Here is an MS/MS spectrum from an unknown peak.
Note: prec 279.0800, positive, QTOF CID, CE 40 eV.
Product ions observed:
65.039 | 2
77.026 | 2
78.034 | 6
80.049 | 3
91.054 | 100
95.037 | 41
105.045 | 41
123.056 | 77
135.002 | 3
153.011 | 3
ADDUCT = [M+H]+
FORMULA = C13H14N2O3S
GROUPS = phenol, sulfonamide, benzene ring, pyridine
SMILES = O=S(=O)(Cc1ccccc1)NCc1ccnc(O)c1
